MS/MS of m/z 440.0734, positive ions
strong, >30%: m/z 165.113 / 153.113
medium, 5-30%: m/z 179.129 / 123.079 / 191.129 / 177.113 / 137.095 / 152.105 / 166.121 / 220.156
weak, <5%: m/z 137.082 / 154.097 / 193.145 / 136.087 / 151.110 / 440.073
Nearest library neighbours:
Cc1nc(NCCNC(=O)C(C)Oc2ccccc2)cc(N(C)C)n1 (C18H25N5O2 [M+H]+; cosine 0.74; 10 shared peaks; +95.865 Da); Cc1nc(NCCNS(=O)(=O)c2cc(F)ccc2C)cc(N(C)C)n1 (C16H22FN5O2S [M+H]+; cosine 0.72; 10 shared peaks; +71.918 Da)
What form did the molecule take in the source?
[M+H]+
Calculate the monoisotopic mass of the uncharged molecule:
439.0678
What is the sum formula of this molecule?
C17H22BrN5O2S
Candidate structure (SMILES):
Brc1ccc(S(=O)(=O)N2CCN(c3nc(C)cc(N(C)C)n3)CC2)cc1
Which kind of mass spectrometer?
Orbitrap ID-X
Which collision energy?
NCE 60%
